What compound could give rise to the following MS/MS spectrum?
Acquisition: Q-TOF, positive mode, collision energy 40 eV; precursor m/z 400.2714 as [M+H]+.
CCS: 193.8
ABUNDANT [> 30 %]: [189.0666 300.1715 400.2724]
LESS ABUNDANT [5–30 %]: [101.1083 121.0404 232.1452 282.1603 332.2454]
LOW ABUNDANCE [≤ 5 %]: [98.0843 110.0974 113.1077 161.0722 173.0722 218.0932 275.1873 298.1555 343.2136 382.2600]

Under [M+H]+, neutral M equals 400.2714 - 1.0073 = 399.2641 Da.
Accurate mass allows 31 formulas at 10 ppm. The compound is C22H33N5O2 (+1.7 ppm, 9 rings plus double bonds).
Fragment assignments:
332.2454 C18H30N5O+, loss of C4H4O
300.1715 C17H22N3O2+, loss of C5H12N2
282.1603 C17H20N3O+, loss of C5H14N2O
232.1452 C13H18N3O+, loss of C9H16N2O
189.0666 C10H9N2O2+, loss of C12H25N3
121.0404 C6H5N2O+, loss of C16H29N3O
101.1083 C5H13N2+, loss of C17H21N3O2
Which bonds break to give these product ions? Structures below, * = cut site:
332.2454 *Nc1cc(C(=O)N2CCC(C)(CN3CCN(C)CC3)CC2)ccn1
300.1715 *CC1(C)CCN(C(=O)c2ccnc(NC(=O)C3CC3)c2)CC1
232.1452 *CC1(C)CCN(C(=O)c2ccnc(N*)c2)CC1
189.0666 *C(=O)c1ccnc(NC(=O)C2CC2)c1
We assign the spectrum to N-(4-{4-methyl-4-[(4-methylpiperazin-1-yl)methyl]piperidine-1-carbonyl}pyridin-2-yl)cyclopropanecarboxamide, formula C22H33N5O2, SMILES C1CN(C(=O)c2ccnc(NC(=O)C3CC3)c2)CCC1(C)CN1CCN(C)CC1.
